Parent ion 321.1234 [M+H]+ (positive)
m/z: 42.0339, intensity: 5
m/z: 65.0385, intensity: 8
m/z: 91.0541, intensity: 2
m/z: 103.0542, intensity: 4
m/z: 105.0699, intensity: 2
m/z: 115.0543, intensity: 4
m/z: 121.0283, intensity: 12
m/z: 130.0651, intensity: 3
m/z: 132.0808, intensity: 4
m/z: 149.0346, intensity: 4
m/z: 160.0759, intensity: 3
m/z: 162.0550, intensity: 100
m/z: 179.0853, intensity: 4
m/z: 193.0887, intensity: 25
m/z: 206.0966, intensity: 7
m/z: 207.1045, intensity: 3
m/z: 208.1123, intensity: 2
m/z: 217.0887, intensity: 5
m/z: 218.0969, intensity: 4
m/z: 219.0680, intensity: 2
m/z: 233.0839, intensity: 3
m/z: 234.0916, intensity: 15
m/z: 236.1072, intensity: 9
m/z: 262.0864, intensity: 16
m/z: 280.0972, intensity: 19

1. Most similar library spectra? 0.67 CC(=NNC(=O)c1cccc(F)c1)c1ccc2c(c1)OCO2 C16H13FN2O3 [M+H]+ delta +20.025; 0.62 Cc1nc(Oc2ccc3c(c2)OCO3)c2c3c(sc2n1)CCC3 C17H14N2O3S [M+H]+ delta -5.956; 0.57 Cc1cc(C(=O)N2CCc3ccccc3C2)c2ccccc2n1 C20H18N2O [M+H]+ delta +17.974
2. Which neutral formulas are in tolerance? C19H16N2O3 (+0.1 ppm), C11H17F5N2O3 (+0.6 ppm), C9H14F2N8O3 (+1.3 ppm), C14H17ClN6O (+2.8 ppm), C12H13FN8O2 (+4.9 ppm); 28 CHNOPSFCl formulas within 5 ppm
3. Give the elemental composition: C19H16N2O3
4. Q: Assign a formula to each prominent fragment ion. 121.0283 C7H5O2+
5. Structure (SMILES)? Cc1nc(=O)c(-c2ccccc2)c(C)n1-c1cccc(C(=O)O)c1
6. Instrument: Orbitrap ID-X
7. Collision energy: NCE 60
